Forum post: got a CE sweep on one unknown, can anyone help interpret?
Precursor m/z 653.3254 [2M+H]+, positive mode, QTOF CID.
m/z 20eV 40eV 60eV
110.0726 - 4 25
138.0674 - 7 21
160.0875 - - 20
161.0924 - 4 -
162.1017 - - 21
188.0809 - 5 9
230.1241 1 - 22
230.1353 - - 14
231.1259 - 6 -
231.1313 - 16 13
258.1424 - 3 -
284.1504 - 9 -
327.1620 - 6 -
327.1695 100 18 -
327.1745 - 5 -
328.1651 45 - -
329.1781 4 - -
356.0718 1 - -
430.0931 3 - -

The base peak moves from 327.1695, C15H19N8O+, at the lowest energy to 110.0726, C5H8N3+, at the highest.
Major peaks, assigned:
327.1695 C15H19N8O+; 138.0674 C6H8N3O+; 110.0726 C5H8N3+
Molecular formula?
C15H18N8O
Suggested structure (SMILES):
c1cc(C)c(-n2nnnc2C)cc1NC(=O)CCCn1cncn1
